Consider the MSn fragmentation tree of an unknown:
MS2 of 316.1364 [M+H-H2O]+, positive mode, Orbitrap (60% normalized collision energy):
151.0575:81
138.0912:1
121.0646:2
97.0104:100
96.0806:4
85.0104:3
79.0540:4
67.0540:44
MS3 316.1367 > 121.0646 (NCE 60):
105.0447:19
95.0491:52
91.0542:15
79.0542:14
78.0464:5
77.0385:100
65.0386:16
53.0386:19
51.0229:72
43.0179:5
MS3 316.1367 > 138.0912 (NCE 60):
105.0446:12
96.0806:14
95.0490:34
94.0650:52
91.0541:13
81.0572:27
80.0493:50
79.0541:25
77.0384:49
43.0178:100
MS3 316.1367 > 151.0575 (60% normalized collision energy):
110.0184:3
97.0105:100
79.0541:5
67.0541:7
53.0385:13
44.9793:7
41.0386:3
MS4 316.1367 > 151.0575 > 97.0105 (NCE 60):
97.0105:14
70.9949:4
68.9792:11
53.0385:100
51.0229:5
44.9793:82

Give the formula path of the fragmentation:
C18H22NO2S+ -(C10H13NOS)-> C8H9O+
C18H22NO2S+ -(C10H10OS)-> C8H12NO+
C18H22NO2S+ -(C9H11NO2)-> C9H11S+ -(C4H6)-> C5H5S+
FORMULA: C18H23NO3S
SMILES: Cc1cc(C(O)CNC(=O)C2(c3cccs3)CCCC2)c(C)o1
